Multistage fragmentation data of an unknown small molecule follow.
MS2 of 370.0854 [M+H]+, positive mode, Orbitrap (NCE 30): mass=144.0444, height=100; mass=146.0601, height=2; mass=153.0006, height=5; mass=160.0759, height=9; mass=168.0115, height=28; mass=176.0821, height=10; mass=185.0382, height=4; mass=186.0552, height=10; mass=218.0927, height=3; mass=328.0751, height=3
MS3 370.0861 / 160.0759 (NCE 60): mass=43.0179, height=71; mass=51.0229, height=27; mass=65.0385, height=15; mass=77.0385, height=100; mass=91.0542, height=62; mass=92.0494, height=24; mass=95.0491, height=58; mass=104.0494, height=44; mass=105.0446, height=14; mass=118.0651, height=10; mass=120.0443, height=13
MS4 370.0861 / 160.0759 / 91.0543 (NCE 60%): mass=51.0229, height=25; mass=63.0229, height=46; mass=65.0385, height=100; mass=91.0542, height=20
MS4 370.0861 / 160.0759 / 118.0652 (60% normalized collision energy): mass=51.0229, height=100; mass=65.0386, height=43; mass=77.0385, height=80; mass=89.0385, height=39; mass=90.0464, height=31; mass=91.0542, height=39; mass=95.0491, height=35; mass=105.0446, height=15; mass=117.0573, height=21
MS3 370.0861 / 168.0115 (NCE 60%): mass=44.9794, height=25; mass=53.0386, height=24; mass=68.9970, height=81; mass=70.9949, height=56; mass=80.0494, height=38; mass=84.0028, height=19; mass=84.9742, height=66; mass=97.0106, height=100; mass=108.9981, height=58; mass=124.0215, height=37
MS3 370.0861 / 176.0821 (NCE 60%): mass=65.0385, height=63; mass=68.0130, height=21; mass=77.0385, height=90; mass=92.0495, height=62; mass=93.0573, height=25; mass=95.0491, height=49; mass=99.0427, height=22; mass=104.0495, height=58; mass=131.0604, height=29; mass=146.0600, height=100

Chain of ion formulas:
C18H16N3O4S+, minus C8H6N2O3S gives C10H10NO+, minus C2H2O gives C8H8N+
C18H16N3O4S+, minus C11H10N2O2 gives C7H6NO2S+
Which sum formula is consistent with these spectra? C18H15N3O4S
Structure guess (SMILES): c1(-c2ccccc2)noc(C)c1C(=O)NN=C(C)c1ccc(C(=O)O)s1
